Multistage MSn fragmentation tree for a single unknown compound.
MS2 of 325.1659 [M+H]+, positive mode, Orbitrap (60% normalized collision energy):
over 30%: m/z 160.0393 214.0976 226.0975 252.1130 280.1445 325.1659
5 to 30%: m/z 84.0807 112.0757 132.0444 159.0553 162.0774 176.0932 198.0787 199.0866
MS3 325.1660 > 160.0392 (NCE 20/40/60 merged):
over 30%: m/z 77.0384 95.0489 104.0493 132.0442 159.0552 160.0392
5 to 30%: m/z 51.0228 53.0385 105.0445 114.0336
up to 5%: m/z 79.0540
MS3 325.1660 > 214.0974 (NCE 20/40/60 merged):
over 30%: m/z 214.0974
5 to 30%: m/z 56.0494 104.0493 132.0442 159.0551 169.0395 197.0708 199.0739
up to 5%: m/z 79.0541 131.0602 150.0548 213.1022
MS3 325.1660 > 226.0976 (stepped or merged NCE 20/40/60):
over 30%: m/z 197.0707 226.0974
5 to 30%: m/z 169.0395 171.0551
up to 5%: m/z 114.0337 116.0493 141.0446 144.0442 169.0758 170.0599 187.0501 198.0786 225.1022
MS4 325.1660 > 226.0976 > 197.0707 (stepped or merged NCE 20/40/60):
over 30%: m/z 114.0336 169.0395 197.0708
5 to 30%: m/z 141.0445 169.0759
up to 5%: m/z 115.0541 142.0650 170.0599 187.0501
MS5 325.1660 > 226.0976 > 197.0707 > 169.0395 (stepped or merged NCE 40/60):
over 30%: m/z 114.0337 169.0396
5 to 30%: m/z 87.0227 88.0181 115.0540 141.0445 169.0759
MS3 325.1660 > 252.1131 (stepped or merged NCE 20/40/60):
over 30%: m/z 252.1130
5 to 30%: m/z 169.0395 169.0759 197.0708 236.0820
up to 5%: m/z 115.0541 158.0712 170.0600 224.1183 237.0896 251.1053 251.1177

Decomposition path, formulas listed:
C18H21N4O2+ -(C6H9NO)-> C12H12N3O+
C18H21N4O2+ -(C5H9NO)-> C13H12N3O+ -(CH3N)-> C12H9N2O+ -(C2H4)-> C10H5N2O+
C18H21N4O2+ -(C3H7NO)-> C15H14N3O+
Question: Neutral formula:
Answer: C18H20N4O2
Question: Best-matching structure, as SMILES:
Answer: CCc1nc(N2CCC(C(N)=O)CC2)c2oc3ccccc3c2n1
